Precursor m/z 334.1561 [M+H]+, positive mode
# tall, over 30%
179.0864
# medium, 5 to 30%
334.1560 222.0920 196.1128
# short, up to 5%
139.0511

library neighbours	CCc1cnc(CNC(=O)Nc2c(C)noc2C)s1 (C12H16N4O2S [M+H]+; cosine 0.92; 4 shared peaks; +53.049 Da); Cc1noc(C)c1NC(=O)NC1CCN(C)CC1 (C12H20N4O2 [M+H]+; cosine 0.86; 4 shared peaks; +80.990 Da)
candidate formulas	C13H24F4NO2P (+2.2 ppm), C20H19N3O2 (+3.3 ppm), C12H23N5O4S (+5.2 ppm), C11H25ClFN3O5 (+6.4 ppm), C13H24FN5S2 (+9.3 ppm); 47 CHNOPSFCl formulas within 10 ppm
formula	C20H19N3O2
fragments	222.0920 C15H12NO+, 196.1128 C14H14N+, 179.0864 C14H11+
smiles	Cc1cc(CNC(=O)N2Cc3ccccc3-c3ccccc3C2)no1
instrument	Bruker timsTOF Pro 2
collision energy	20 eV
ccs	182.1
